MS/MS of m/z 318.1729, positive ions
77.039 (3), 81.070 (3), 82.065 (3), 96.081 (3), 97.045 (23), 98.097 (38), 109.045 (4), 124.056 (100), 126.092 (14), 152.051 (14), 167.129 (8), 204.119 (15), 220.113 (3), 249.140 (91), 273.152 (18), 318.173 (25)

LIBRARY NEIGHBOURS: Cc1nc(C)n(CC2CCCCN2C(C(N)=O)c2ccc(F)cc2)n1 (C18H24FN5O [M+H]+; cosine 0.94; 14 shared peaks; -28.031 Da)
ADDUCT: [M+H]+
FORMULA: C16H20FN5O
FRAGMENTS: 273.152 C15H18FN4+; 249.140 C14H18FN2O+; 124.056 C7H7FN+; 98.097 C6H12N+; 97.045 C6H6F+
SMILES: C(C1CCCCN1C(C(N)=O)c1ccc(F)cc1)n1cncn1
NAME: 2-(4-fluorophenyl)-2-{2-[(1H-1,2,4-triazol-1-yl)methyl]piperidin-1-yl}acetamide
INSTRUMENT: Bruker timsTOF Pro 2
COLLISION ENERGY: 20/40/60 eV combined
CCS: 170.1
